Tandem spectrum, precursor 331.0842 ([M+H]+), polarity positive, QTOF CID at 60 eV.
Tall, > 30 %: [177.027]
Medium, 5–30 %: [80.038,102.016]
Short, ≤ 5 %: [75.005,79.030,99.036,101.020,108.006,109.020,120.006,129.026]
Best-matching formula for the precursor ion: C13H14F3N4OS+. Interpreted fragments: 177.027 C6H4F3N2O+, 129.026 C5H3F2N2+. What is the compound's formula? C13H13F3N4OS. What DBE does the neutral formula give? 8. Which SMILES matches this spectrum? Cc1csc(N(C(=O)c2cc(C(F)(F)F)n(C)n2)C2CC2)n1. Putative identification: N-cyclopropyl-1-methyl-N-(4-methyl-1,3-thiazol-2-yl)-5-(trifluoromethyl)-1H-pyrazole-3-carboxamide.
